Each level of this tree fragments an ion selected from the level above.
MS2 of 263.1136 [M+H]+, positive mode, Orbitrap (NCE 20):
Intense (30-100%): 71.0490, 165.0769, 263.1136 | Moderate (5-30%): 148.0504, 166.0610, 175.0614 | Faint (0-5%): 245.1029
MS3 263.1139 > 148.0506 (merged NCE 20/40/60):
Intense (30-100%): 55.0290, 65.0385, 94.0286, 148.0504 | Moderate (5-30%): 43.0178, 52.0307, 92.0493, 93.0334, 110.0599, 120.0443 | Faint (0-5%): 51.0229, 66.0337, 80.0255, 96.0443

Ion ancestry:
C12H15N4O3+ -(C5H9NO2)-> C7H6N3O+
Formula: C12H14N4O3
Smiles: O=C(NCc1nc(-c2ccco2)n[nH]1)C1CCCO1
